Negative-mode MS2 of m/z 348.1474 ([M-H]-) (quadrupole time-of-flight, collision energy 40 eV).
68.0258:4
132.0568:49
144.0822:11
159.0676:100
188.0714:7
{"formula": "C19H19N5O2", "fragments": "188.0714 C11H10NO2-, 159.0676 C8H7N4-, 144.0822 C10H10N-, 68.0258 C2H2N3-", "name": "2-[(3,5-dimethylphenyl)formamido]-N-[3-(4H-1,2,4-triazol-4-yl)phenyl]acetamide", "smiles": "Cc1cc(C)cc(C(=O)NCC(=O)Nc2cccc(-n3cnnc3)c2)c1"}
